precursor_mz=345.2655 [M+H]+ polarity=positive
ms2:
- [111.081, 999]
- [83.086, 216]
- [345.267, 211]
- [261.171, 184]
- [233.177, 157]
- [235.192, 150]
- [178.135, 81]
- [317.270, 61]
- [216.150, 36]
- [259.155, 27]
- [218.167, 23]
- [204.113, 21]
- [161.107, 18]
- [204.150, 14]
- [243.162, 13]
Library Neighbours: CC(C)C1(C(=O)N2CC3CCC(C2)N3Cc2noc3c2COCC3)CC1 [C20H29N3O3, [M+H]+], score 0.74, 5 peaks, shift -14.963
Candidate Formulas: C20H32N4O (+1.8 ppm), C13H29FN10 (+6.3 ppm), C17H36N4OS (-8.0 ppm); 11 CHNOPSFCl formulas within 10 ppm
Formula: C20H32N4O
Fragments: 317.270 C19H33N4+, 261.171 C14H21N4O+, 235.192 C13H23N4+, 233.177 C13H21N4+, 216.150 C13H18N3+, 178.135 C10H16N3+, 111.081 C7H11O+, 83.086 C6H11+
Neutral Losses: CO (carbon monoxide) to 317.270
Rdbe: 7
Groups: amide, secondary amine, piperidine, pyrazole
Smiles: CCCC1(C(=O)N2CCC(c3cc(C4CCNCC4)n[nH]3)CC2)CC1
Instrument: Bruker timsTOF Pro 2
Collision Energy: 40 eV
Ccs: 186.7
